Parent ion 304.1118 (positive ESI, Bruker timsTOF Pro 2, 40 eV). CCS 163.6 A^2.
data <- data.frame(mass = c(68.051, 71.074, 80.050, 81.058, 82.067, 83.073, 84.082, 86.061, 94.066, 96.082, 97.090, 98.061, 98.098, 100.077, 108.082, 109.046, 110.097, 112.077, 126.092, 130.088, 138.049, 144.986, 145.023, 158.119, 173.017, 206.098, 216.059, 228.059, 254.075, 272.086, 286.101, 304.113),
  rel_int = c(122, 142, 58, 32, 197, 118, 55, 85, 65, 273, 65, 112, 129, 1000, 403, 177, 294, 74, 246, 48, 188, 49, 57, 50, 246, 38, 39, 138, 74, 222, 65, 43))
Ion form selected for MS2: [M+H]+
MONOISOTOPIC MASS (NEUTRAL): 303.1037
Notable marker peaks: 109.046 = fluorobenzyl
Neutral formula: C14H19ClFNO3
Sum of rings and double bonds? 5
Proposed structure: COC1CC(CO)N(CCOc2ccc(F)cc2Cl)C1
